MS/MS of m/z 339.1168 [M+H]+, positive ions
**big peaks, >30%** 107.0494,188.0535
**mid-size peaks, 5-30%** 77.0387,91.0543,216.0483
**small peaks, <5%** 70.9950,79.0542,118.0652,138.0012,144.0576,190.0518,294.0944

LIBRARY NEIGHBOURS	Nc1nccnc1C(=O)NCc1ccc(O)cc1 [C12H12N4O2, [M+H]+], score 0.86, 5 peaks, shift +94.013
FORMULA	C19H18N2O2S
FRAGMENTS	216.0483 C12H10NOS+; 188.0535 C11H10NS+; 107.0494 C7H7O+; 91.0543 C7H7+; 77.0387 C6H5+
DIAGNOSTIC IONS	91.0543 = benzyl/tropylium; 77.0387 = phenyl
SMILES	O=C(Cc1csc(Cc2ccccc2)n1)NCc1cccc(O)c1
INSTRUMENT	Bruker timsTOF Pro 2
COLLISION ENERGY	40 eV
CCS	186.1
